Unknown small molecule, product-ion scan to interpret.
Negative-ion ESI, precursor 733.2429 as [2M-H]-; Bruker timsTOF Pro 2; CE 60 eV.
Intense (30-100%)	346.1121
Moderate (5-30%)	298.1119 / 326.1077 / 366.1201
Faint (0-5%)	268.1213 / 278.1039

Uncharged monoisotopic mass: 367.1256
What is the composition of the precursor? C32H31F6N10O4-
Fragmentation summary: 346.1121 C16H14F2N5O2-
Looking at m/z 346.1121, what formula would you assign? C16H14F2N5O2-
Write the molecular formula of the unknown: C16H16F3N5O2
Q: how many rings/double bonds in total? 10
Substructure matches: amide, benzene ring, imidazole, pyrazole, trifluoromethyl
Candidate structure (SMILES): CC(NC(=O)c1ccc2c(c1)[nH]c(=O)n2CC(F)(F)F)c1cnn(C)c1
